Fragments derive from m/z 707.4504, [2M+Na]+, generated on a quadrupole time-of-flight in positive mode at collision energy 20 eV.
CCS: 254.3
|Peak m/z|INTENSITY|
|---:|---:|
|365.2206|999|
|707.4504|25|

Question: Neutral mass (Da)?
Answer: 342.2307
Question: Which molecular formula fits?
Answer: C21H30N2O2
